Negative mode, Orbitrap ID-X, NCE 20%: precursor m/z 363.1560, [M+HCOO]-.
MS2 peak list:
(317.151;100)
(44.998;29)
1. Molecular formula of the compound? C17H22N2O4
2. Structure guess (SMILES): CC(O)(CCc1ccccc1)CNC(=O)CN1C(=O)CCC1=O
